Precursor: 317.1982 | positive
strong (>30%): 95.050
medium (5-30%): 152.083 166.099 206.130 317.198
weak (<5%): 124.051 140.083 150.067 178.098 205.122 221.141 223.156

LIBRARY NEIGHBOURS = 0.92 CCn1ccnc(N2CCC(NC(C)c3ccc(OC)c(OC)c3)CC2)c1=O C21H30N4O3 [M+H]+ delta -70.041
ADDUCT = [M+H]+
FORMULA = C17H24N4O2
PRECURSOR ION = C17H25N4O2+
GROUPS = secondary amine, piperidine, furan
SMILES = C1CC(NCc2occc2C)CCN1c1nccn(CC)c1=O
INSTRUMENT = Bruker timsTOF Pro 2
COLLISION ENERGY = 20/40/60 eV combined
CCS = 175.2
